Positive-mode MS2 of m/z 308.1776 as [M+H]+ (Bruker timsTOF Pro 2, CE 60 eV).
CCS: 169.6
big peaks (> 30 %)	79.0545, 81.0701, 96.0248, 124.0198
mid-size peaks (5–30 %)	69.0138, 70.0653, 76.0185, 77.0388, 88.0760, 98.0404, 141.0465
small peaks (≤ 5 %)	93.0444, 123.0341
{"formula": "C16H22FN3O2", "fragments": "124.0198 C6H3FNO+, 96.0248 C5H3FN+, 88.0760 C4H10NO+, 81.0701 C6H9+, 79.0545 C6H7+", "groups": "amide; tertiary amine; pyridine; morpholine; aryl fluoride", "name": "3-fluoro-N-{[1-(morpholin-4-yl)cyclopentyl]methyl}pyridine-4-carboxamide", "smiles": "O=C(NCC1(N2CCOCC2)CCCC1)c1ccncc1F"}
